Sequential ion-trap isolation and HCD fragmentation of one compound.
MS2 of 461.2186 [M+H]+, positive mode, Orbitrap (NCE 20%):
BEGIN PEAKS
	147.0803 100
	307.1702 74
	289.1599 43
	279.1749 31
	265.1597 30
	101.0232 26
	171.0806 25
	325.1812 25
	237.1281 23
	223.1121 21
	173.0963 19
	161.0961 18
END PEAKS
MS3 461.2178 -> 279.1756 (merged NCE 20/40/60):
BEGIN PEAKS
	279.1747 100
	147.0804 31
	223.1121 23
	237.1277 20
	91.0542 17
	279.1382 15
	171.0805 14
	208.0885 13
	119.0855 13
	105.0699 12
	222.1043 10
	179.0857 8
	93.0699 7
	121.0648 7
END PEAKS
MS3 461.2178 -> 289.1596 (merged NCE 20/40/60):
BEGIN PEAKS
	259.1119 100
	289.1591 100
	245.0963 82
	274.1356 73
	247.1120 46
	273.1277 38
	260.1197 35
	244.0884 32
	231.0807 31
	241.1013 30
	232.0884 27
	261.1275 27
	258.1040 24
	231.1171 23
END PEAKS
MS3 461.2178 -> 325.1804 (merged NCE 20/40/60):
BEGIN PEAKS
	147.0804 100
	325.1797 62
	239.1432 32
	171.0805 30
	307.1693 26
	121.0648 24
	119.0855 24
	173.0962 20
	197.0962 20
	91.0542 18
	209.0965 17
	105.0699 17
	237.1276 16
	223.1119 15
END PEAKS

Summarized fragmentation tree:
C25H33O8+ -(C5H10O7)-> C20H23O+
C25H33O8+ -(C4H12O7)-> C21H21O+
C25H33O8+ -(C4H8O5)-> C21H25O3+
Question: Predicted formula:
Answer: C25H32O8
Question: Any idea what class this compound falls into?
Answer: Pregnane steroids
Question: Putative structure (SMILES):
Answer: CC12C=CC(=O)C=C1CCC1C2C(O)CC2(C)C1CCC2(O)C(=O)COC(=O)CCC(=O)O
Question: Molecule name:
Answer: Prednisolone hemisuccinate
